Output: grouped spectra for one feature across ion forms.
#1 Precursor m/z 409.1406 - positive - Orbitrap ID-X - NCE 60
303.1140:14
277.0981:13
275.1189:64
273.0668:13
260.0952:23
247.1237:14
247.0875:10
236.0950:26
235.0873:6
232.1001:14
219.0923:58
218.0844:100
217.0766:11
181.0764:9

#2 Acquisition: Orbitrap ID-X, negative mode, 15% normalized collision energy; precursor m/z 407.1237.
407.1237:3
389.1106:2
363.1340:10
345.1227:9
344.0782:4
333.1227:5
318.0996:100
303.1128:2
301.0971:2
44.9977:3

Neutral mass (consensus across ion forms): 408.1333 from 409.1406 as [M+H]+; 408.1310 from 407.1237 as [M-H]-
Question: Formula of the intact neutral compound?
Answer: C22H20N2O6
Question: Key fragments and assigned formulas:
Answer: from the [M-H]- precursor, 363.1340 C21H19N2O4-, 345.1227 C21H17N2O3-, 344.0782 C20H12N2O4-, 333.1227 C20H17N2O3-, 44.9977 CHO2-
Question: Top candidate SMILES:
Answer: CCC1(O)C(=O)OCc2c1cc1n(c2=O)C(OCCO)c2cc3ccccc3nc2-1
